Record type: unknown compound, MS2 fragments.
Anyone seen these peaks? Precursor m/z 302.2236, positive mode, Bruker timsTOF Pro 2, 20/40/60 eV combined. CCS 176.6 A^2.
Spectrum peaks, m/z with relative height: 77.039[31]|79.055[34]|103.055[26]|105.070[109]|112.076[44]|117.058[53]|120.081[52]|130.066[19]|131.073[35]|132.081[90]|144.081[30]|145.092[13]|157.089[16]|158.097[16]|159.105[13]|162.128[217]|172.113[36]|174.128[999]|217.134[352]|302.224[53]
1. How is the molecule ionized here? [M+H]+
2. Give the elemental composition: C18H27N3O
3. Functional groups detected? aniline nitrogen, urea, benzene ring, pyrrolidine
4. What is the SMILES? Cc1ccc(CNC(=O)N(C)C2CCC2)c(N2CCCC2)c1
